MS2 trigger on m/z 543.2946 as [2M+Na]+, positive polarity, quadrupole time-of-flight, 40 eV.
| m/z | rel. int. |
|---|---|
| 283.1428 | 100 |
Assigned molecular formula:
C15H20N2O2
